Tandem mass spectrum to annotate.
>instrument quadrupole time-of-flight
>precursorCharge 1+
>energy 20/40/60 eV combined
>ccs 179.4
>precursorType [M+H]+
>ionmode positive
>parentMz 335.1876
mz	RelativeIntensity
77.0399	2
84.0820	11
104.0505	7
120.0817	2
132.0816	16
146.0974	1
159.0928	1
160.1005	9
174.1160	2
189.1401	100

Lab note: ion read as [M+H]+, so M = 335.1876 - 1.0073 = 334.1803 Da.
With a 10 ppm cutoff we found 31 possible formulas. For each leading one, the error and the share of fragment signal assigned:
C17H23FN4O2 -0.5 ppm, 100%
C18H27N2O2P -2.1 ppm, 100%
C20H22N4O +2.9 ppm, 100%
C13H19FN10 +7.5 ppm, 100%
Both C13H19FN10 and C20H22N4O rationalize the MS/MS pattern to the same extent, and the correct formula is C20H22N4O (+2.9 ppm, RDBE 12).
The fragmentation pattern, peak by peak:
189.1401 C12H17N2+, loss of C8H6N2O
160.1005 C10H12N2+, loss of C10H11N2O
132.0816 C9H10N+, loss of C11H13N3O
104.0505 C7H6N+, loss of C13H17N3O
84.0820 C5H10N+, loss of C15H13N3O
Suggested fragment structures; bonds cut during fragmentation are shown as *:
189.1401 *C(C)N1CCN(c2ccccc2)CC1
160.1005 *N1CCN(c2ccccc2)CC1
Formula C20H22N4O - structure CC(c1nc(-c2ccccc2)no1)N1CCN(c2ccccc2)CC1.
